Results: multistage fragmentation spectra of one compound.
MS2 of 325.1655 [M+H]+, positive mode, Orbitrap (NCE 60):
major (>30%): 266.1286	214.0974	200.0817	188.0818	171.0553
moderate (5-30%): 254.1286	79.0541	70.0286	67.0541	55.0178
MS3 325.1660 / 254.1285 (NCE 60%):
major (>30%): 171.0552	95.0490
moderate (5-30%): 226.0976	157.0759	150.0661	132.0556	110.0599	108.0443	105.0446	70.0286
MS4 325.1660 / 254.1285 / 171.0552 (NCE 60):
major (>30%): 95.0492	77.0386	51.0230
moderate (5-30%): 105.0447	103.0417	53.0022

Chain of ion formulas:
C18H21N4O2+, minus C3H5NO gives C15H16N3O+, minus C5H9N gives C10H7N2O+
Composition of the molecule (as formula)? C18H20N4O2
Please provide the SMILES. O=C1CC2(CCCN(c3nccc(Oc4ccccc4)n3)C2)CN1
